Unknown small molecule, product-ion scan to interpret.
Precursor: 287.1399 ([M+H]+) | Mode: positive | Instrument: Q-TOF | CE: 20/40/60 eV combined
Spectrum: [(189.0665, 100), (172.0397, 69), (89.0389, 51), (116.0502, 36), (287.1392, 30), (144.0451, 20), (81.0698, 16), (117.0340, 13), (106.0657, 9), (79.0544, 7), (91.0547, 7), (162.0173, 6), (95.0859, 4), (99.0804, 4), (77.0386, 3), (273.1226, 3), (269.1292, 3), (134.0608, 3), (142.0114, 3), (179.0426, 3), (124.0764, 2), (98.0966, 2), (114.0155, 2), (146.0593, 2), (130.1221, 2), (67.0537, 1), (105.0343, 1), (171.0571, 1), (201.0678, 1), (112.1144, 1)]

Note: [M+H]+ assumed; M = 287.1399 - 1.0073 = 286.1326 Da.
Candidate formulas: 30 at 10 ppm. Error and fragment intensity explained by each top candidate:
C9H18N8OS +0.7 ppm, 90%
C16H18N2O3 +3.1 ppm, 95%
C9H15FN8O2 +8.5 ppm, 94%
Looks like C16H18N2O3 is the answer: fragments fit, +3.1 ppm, RDBE 9.
With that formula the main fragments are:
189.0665 C10H9N2O2+, loss of C6H10O
172.0397 C10H6NO2+, loss of C6H13NO
144.0451 C9H6NO+, loss of C7H13NO2
116.0502 C8H6N+, loss of C8H13NO3
106.0657 C7H8N+, loss of C9H11NO3
81.0698 C6H9+, loss of C10H10N2O3
79.0544 C6H7+, loss of C10H12N2O3
Putative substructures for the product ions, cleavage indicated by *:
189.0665 *NC(=O)c1ocnc1-c1ccccc1
172.0397 *C(=O)c1ocnc1-c1ccccc1
144.0451 *c1ocnc1-c1ccccc1
81.0698 *CC(*)(C)C1CC1
This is N-(2-cyclopropyl-1-hydroxypropan-2-yl)-4-phenyl-1,3-oxazole-5-carboxamide (C16H18N2O3): CC(CO)(NC(=O)c1ocnc1-c1ccccc1)C1CC1
